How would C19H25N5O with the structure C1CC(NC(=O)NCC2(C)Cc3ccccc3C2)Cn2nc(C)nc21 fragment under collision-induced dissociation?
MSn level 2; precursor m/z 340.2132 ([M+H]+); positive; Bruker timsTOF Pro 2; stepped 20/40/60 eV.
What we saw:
strong (>30%): 340.2136 [C19H26N5O+] 179.0934 [C8H11N4O+] 136.0874 [C7H10N3+]
medium (5-30%): 153.1141 [C7H13N4+] 145.1016 [C11H13+] 117.0701 [C9H9+] 110.0715 [C5H8N3+] 97.0635 [C6H9O+]
weak (<5%): 134.0717 [C7H8N3+] 130.0778 [C10H10+] 105.0701 [C8H9+] 91.0544 [C7H7+]
